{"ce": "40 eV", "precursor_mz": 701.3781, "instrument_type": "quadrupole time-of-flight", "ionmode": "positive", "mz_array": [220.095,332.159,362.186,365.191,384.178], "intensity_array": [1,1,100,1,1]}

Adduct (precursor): [2M+Na]+
What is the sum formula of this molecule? C20H25N3O2
